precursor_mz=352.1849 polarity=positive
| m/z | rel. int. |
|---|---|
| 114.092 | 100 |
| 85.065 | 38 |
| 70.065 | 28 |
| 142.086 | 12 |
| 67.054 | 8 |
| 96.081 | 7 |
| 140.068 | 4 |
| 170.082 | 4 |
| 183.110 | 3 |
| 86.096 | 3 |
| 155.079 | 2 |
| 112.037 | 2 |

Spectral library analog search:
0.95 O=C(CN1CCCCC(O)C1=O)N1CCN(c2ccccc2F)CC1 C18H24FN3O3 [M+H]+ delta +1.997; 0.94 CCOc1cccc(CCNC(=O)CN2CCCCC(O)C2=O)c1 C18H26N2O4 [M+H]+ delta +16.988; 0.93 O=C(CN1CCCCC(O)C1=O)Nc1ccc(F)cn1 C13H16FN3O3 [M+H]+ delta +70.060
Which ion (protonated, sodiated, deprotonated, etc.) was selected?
[M+H]+
Empirical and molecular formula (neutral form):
C15H24F3N3O3
double_bond_equivalents:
4
Tentative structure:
O=C(CN1CCCCC(O)C1=O)N1CCCN(CC(F)(F)F)CC1
Which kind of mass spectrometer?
Bruker timsTOF Pro 2
Collision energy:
60 eV
Collision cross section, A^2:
169.7
